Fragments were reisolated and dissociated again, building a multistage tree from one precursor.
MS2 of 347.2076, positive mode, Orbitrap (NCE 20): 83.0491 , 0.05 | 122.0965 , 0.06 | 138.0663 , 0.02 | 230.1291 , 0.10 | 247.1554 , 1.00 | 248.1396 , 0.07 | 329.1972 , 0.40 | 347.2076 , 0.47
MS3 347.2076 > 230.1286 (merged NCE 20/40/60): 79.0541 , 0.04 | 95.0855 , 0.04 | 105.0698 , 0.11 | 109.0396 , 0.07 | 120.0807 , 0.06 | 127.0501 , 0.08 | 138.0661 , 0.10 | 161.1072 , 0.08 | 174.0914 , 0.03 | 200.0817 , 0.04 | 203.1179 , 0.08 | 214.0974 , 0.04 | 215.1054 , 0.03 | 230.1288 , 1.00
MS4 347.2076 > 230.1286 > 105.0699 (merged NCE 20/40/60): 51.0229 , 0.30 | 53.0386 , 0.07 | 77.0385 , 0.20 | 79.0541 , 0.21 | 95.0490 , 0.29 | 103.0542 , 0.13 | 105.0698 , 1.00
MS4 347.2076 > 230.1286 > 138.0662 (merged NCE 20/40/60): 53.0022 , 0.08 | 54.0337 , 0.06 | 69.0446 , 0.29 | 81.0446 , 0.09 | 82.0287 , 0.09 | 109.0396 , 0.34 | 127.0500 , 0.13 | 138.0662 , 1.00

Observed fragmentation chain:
C18H27N4O3+ -(C5H11NO2)-> C13H16N3O+ -(C5H7N3O)-> C8H9+
C18H27N4O3+ -(C5H11NO2)-> C13H16N3O+ -(C7H8)-> C6H8N3O+
Adduct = [M+H]+
Formula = C18H26N4O3
Smiles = COc1ccnc(NCC23CC(NC(=O)C4CC4C)(C2)C(C)(C)O3)n1
